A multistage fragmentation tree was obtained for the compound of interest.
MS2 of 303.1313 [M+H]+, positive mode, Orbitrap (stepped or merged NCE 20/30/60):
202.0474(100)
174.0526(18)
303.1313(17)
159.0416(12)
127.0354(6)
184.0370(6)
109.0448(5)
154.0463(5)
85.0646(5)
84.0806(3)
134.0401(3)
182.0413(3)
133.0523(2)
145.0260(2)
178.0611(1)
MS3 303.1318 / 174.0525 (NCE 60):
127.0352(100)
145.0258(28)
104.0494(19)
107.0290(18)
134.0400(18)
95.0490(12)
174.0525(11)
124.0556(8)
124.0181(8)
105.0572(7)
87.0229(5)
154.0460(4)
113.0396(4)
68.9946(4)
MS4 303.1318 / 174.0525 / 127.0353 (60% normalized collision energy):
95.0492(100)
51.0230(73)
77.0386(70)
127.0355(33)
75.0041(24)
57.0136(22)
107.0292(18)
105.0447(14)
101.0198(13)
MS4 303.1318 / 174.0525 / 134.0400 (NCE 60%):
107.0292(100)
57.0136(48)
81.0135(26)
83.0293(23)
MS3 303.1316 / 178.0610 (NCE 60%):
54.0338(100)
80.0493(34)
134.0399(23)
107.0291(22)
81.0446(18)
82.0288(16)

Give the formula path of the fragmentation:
C14H18F3N2O2+, minus C6H11NO2 gives C8H7F3N+, minus CH2FN gives C7H5F2+
C14H18F3N2O2+, minus C6H11NO2 gives C8H7F3N+, minus F2H2 gives C8H5FN+
Formula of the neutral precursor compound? C14H17F3N2O2. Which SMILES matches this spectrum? c1cc(C(F)(F)F)cc(C(=O)NC2(C)CCOC2)c1NC.
